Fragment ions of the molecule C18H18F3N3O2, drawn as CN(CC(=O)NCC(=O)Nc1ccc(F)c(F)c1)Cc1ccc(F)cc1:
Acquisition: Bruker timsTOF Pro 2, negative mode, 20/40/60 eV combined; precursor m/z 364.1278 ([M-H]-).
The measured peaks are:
mz = { 364.130, 185.052, 128.032 };
ab = { 8, 100, 27 };
